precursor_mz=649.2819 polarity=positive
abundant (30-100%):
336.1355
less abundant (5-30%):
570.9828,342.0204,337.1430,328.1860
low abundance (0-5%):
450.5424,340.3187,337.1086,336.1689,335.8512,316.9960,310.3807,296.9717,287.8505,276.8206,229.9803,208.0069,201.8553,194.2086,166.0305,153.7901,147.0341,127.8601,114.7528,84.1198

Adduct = [2M+Na]+
Neutral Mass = 313.1460
Formula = C14H23N3O3S
Fragments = 336.1355 C14H23N3NaO3S+
Smiles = CCNC(=O)c1cc(NC(=O)NC(C)(CC)CO)c(C)s1
Instrument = Bruker timsTOF Pro 2
Collision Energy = stepped 20/40/60 eV
Ccs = 298.0
